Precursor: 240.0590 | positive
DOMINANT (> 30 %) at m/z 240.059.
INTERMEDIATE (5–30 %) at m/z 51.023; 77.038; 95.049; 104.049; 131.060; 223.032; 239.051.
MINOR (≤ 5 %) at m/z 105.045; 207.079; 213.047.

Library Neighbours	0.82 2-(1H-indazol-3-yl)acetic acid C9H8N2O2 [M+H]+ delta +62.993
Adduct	[M+H-H2O]+
Candidate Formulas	C13H11N3OS (0.0 ppm), C10H9F2N3O3 (+4.2 ppm), C7H14Cl2FN5 (+4.9 ppm); 10 CHNOPSFCl formulas within 5 ppm
Formula	C13H11N3OS
Fragments	223.032 C13H7N2S+, 131.060 C8H7N2+, 77.038 C6H5+
Neutral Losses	H3N (ammonia) to 223.032
Diagnostic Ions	77.038 = phenyl
Groups	benzene ring; thiophene; imidazole
Name	(1Z)-2-(1H-benzimidazol-2-yl)-1-thien-2-ylethanone oxime
Smiles	ON=C(Cc1nc2ccccc2[nH]1)c1cccs1
Instrument	Orbitrap ID-X, MSn scans merged into one pseudo-MS2
Collision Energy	merged NCE 20/40/60/75
